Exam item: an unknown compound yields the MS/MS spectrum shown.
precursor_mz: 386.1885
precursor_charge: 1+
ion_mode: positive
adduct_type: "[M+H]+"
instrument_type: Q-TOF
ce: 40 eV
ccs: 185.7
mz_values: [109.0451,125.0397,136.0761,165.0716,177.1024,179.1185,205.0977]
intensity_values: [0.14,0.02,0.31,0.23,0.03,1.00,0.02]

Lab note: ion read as [M+H]+, so M = 386.1885 - 1.0073 = 385.1812 Da.
Accurate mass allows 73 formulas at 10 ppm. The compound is C21H24FN3O3 (+2.7 ppm, 11 rings plus double bonds).
Assign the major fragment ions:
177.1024 C10H13N2O+, loss of C11H12FNO2
165.0716 C10H10FO+, loss of C11H15N3O2
136.0761 C8H10NO+, loss of C13H15FN2O2
109.0451 C7H6F+, loss of C14H19N3O3; fluorobenzyl
Which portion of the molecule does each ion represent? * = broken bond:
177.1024 *N1CCN(c2ccccc2O)CC1
165.0716 *C1CCCOc2ccc(F)cc21
The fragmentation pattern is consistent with O=C(NC1CCCOc2ccc(F)cc21)N1CCN(c2ccccc2O)CC1, formula C21H24FN3O3.
